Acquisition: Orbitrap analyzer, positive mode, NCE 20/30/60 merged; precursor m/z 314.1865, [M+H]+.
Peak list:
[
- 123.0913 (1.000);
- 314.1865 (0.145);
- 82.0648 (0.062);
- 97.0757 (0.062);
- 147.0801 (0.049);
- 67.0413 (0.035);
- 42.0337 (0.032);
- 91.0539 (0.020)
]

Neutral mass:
313.1790
Parent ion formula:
C18H24N3O2+
Formula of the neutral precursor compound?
C18H23N3O2
Structure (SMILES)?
COc1ccc2c(c1)C(C(=O)NC(C)c1cn(C)nc1C)CC2
